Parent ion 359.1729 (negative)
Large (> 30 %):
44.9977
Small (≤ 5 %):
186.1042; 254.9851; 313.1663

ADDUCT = [M+HCOO]-
NEUTRAL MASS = 314.1743
FORMULA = C17H22N4O2
SMILES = C(NC(=O)Nc1c(C)nn(-c2ccccc2)c1C)C1CCCO1
INSTRUMENT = Orbitrap ID-X
COLLISION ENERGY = NCE 20%
